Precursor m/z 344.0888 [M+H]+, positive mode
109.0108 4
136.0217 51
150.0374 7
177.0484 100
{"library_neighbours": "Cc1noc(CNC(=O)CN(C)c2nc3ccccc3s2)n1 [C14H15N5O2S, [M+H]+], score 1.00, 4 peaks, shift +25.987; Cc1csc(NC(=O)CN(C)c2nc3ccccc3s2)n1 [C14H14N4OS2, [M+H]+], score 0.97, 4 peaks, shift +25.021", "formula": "C17H17N3OS2", "smiles": "CSc1ccccc1NC(=O)CN(C)c1nc2ccccc2s1", "instrument": "Orbitrap ID-X", "collision_energy": "NCE 60%"}
